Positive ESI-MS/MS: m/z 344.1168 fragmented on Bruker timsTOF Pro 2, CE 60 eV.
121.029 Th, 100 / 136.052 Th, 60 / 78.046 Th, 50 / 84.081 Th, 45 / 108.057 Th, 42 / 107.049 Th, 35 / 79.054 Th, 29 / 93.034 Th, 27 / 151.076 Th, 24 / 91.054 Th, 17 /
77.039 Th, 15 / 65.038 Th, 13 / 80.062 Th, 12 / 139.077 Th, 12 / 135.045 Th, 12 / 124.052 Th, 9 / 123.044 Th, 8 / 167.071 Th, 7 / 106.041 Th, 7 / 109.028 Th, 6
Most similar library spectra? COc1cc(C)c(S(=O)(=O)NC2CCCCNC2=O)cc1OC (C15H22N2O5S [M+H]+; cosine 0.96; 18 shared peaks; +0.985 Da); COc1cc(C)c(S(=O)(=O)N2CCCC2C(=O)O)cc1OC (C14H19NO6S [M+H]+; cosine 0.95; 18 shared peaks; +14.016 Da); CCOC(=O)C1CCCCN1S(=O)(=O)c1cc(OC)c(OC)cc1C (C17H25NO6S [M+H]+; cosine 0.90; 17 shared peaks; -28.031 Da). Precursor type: [M+H]+. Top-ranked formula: C15H21NO6S. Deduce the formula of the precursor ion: C15H22NO6S+. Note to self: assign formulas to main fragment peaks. 151.076 C9H11O2+, 136.052 C8H8O2+, 108.057 C7H8O+, 107.049 C7H7O+, 93.034 C6H5O+, 84.081 C5H10N+, 79.054 C6H7+, 78.046 C6H6+. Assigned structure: COc1cc(C)c(S(=O)(=O)N2CCCCC2C(=O)O)cc1OC. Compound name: 1-(4,5-dimethoxy-2-methylbenzenesulfonyl)piperidine-2-carboxylic acid.
